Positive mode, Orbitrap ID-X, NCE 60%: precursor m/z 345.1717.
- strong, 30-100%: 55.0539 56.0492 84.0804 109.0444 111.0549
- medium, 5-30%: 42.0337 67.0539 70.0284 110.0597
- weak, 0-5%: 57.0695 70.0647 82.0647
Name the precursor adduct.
[M+H]+
So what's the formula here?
C18H21FN4O2
Translate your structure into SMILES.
Cc1nccc(OC2CCN(C(=O)NCc3ccc(F)cc3)CC2)n1
